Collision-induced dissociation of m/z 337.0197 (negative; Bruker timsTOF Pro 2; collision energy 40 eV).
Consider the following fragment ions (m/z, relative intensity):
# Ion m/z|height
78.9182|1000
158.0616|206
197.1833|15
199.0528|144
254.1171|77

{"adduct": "[M-H]-", "formula": "C14H15BrN2O3", "smiles": "CC1(NC(=O)c2cc3c(cc2Br)NC(=O)CO3)CCC1"}
